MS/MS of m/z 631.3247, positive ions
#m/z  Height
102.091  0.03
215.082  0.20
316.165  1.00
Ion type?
[2M+H]+
Deduce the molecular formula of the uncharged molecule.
C17H21N3O3
What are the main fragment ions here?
316.165 C17H22N3O3+, 215.082 C12H11N2O2+, 102.091 C5H12NO+
Proposed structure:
COc1cccc(-c2nc(C(=O)N3CCC(CO)C3)c(C)[nH]2)c1
Molecule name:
{1-[2-(3-methoxyphenyl)-5-methyl-1H-imidazole-4-carbonyl]pyrrolidin-3-yl}methanol
Instrument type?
Bruker timsTOF Pro 2
Which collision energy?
40 eV
Collision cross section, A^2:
246.1
